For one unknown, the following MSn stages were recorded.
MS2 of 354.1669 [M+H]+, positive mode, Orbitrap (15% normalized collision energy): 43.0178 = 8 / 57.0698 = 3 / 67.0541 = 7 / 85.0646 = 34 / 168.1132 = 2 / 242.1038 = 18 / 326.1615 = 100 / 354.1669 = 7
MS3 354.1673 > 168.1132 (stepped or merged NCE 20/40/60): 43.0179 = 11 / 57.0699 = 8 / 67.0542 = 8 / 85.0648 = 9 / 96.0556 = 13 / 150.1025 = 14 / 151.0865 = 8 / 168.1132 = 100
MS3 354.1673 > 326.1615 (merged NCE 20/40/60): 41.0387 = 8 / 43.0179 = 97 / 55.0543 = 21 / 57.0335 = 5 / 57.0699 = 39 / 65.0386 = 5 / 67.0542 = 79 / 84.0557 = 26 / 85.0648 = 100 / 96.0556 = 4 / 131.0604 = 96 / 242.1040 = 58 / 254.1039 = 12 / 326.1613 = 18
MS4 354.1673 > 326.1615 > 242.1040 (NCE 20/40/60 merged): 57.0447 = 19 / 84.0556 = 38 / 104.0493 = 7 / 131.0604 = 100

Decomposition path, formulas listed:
C17H20N7O2+ -(C9H6N4O)-> C8H14N3O+
C17H20N7O2+ -(N2)-> C17H20N5O2+
1. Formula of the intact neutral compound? C17H19N7O2
2. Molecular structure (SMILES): O=C(Cc1ccc(-n2cnnn2)cc1)Nc1cnn(CC2CCCO2)c1
